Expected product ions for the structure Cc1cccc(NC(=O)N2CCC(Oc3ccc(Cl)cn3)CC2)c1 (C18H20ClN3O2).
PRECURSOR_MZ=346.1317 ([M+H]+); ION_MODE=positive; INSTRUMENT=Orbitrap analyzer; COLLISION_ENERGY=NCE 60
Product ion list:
84.0804 (1.00) C5H10N+
146.0596 (0.97) C9H8NO+
67.0538 (0.69) C5H7+
56.0492 (0.67) C3H6N+
55.0539 (0.64) C4H7+
130.0050 (0.42) C5H5ClNO+
110.0596 (0.15) C6H8NO+
161.0706 (0.13) C9H9N2O+
